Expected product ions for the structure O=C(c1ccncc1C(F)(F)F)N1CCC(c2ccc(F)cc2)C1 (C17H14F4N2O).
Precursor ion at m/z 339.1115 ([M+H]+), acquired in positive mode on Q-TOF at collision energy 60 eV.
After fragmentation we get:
101.021:68 109.046:508 128.031:212 133.045:67 134.051:100[C9H7F+] 147.030:124 147.060:58[C10H8F+] 148.037:999
Ion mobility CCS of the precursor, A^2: 176.6
